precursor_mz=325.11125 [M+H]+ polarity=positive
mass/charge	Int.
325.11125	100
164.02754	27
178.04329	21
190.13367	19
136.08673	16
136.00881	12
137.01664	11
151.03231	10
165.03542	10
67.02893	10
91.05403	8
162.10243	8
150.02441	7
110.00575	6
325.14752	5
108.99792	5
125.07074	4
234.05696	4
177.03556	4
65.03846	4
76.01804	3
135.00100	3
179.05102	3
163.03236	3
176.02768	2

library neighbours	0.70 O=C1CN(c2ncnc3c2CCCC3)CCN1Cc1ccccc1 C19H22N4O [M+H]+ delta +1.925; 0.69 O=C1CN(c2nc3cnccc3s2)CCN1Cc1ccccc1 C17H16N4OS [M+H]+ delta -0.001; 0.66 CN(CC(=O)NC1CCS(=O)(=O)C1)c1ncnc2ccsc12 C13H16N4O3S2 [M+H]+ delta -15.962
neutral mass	324.1045
candidate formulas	C9H17F5N4OS (-1.1 ppm), C17H16N4OS (-1.6 ppm), C14H22F2O2S2 (+3.2 ppm), C10H18F5N2O2P (+4.2 ppm); 29 CHNOPSFCl formulas within 5 ppm
formula	C17H16N4OS
groups	lactam; benzene ring; piperazine; thiophene; pyrimidine
smiles	O=C1CN(c2ncnc3ccsc23)CCN1Cc1ccccc1
instrument	Orbitrap ID-X, MSn scans merged into one pseudo-MS2
collision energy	merged NCE 20/40/60
